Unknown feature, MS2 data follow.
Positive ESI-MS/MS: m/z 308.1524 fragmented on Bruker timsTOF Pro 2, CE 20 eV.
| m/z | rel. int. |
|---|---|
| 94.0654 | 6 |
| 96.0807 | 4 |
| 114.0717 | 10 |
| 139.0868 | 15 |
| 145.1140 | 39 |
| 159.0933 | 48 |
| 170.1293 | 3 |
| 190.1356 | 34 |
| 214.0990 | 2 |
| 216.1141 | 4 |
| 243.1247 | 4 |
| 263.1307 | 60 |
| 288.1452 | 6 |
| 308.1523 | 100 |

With [M+H]+ as the ion type, we get M = 308.1524 - 1.0073 = 307.1451.
Candidates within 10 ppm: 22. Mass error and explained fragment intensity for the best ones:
C16H22ClN3O -0.1 ppm, 75%
C15H22N3O2P +0.5 ppm, 93%
C11H19F2N5O3 -1.5 ppm, 97%
C14H18FN5O2 +2.2 ppm, 100%
C11H22FN5O2S -8.8 ppm, 72%
The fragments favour C14H18FN5O2 (+2.2 ppm; RDBE 8).
Subformula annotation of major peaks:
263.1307 C13H16FN4O+, loss of formamide (or NH3 + CO) (CH3NO)
190.1356 C8H17FN3O+, loss of C6H2N2O
159.0933 C7H12FN2O+, loss of C7H7N3O
145.1140 C7H14FN2+, loss of C7H5N3O2
139.0868 C7H11N2O+, loss of C7H8FN3O
114.0717 C6H9FN+, loss of C8H10N4O2
94.0654 C6H8N+, loss of C8H11FN4O2
The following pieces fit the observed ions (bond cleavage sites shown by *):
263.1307 *CN1CC(F)CC1CN(C)C(=O)c1cc(C#N)c[nH]1
190.1356 *N(C)CC1CC(F)CN1CC(N)=O
159.0933 *CC1CC(F)CN1CC(N)=O
145.1140 *CN1CC(F)CC1CN(*)C
Record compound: N-{[(2S,4S)-1-(carbamoylmethyl)-4-fluoropyrrolidin-2-yl]methyl}-4-cyano-N-methyl-1H-pyrrole-2-carboxamide [C14H18FN5O2] CN(CC1CC(F)CN1CC(N)=O)C(=O)c1cc(C#N)c[nH]1
